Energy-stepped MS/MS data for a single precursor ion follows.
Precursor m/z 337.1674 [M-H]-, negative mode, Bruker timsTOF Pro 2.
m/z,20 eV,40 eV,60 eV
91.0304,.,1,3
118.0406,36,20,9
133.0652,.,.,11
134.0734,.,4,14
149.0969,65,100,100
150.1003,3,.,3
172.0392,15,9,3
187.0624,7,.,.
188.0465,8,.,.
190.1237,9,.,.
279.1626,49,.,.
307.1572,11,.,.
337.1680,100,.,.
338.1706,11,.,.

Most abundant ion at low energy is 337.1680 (C19H21N4O2-); at high energy it is 149.0969 (C10H13O-).
Formula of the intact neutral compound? C19H22N4O2. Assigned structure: Cc1ccc(C(C)C)cc1OCC(=O)NCc1nnc2ccccn12.
